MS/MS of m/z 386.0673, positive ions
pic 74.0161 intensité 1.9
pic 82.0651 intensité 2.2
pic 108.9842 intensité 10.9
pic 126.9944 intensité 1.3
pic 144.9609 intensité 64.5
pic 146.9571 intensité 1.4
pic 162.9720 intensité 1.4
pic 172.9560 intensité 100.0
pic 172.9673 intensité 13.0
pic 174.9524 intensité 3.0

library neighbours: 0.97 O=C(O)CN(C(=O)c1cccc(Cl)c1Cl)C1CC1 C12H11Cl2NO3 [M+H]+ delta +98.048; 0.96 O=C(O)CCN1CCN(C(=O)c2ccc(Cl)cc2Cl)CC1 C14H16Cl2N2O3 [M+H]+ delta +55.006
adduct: [M+H]+
candidate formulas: C16H17Cl2N3O4 (+1.1 ppm), C17H15ClF3N3S (-7.0 ppm), C10H19F3NO7PS (+7.3 ppm); 174 CHNOPSFCl formulas within 10 ppm
formula: C16H17Cl2N3O4
smiles: COCc1noc(C2(NC(=O)c3ccc(Cl)cc3Cl)CCOCC2)n1
instrument: Bruker timsTOF Pro 2
collision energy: 60 eV
ccs: 185.8
